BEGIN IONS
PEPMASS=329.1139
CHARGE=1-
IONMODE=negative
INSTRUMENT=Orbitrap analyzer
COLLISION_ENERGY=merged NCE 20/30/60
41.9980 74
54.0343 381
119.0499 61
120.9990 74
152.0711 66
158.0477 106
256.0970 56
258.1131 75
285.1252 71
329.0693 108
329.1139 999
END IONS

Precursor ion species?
[M-H]-
Anyone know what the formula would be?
C17H18N2O5
